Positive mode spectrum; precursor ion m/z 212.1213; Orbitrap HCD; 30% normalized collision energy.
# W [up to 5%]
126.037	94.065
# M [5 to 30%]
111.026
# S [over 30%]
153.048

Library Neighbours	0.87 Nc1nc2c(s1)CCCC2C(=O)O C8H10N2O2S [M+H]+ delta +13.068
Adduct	[M+H]+
Formula	C10H17N3S
Precursor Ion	C10H18N3S+
Class	Organonitrogen compounds / Amines
Smiles	CCCNC1CCc2nc(N)sc2C1
